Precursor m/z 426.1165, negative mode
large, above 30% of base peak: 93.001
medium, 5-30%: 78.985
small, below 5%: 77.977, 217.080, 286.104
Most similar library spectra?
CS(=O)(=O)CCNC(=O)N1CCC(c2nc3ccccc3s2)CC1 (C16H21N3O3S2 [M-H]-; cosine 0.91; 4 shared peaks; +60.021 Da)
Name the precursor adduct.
[M+HCOO]-
Molecule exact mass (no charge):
381.1181
So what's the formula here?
C17H23N3O3S2
Identify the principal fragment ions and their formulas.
217.080 C12H13N2S-; 93.001 C2H5O2S-; 78.985 CH3O2S-; 77.977 CH2O2S-
Structure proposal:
CC(CS(C)(=O)=O)NC(=O)N1CCC(c2nc3ccccc3s2)CC1
MS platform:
Bruker timsTOF Pro 2
Which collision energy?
40 eV
Collision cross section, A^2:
205.0
